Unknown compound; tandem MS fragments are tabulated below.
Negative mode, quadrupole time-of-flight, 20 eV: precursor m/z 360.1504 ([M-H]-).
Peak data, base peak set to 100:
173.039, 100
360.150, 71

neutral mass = 361.1572
precursor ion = C17H22N5O2S-
fragments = 173.039 C6H9N2O2S-
formula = C17H23N5O2S
rdbe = 9
groups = aniline nitrogen, sulfonamide, benzene ring, imidazole
smiles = c1(C(C)(C)C)nc2cc(NS(=O)(=O)c3cn(CCC)cn3)ccc2[nH]1
